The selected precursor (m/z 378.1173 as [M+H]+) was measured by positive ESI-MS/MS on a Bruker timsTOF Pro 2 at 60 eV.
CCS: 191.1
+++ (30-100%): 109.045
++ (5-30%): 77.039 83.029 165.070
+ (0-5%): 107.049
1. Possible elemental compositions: C12H20N5O7P (0.0 ppm), C19H20FNO4S (+0.8 ppm), C22H17ClFN3 (+1.4 ppm), C13H16N9O3P (-3.6 ppm), C11H17ClFN9O3 (-7.1 ppm); 116 CHNOPSFCl formulas within 10 ppm
2. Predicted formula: C19H20FNO4S
3. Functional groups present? amide; sulfone; benzene ring; aryl fluoride
4. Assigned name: N-(1,1-dioxo-1lambda6-thiolan-3-yl)-N-[(3-fluorophenyl)methyl]-2-phenoxyacetamide
5. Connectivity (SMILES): O=C(COc1ccccc1)N(Cc1cccc(F)c1)C1CCS(=O)(=O)C1
